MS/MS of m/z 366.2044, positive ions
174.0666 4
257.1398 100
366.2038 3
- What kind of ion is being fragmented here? [M+H]+
- Theoretical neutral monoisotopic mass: 365.1964
- Possible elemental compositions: C19H23N7O (+2.0 ppm), C11H27F4N7S (-3.7 ppm), C16H27N7OS (-7.3 ppm), C17H33Cl2N3O (-8.1 ppm), C20H28FNO4 (-8.5 ppm); 41 CHNOPSFCl formulas within 10 ppm
- What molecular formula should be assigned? C19H23N7O
- In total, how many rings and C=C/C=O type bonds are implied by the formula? 12
- Which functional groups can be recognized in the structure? amide; pyrrolidine; pyrazole; pyrimidine
- Translate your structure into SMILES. Cc1cc2ncc(C(=O)N3CCCC3Cn3cc(C4CC4)nn3)c(C)n2n1
- MS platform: Bruker timsTOF Pro 2
- CE: 20 eV
- Collision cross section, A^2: 192.4
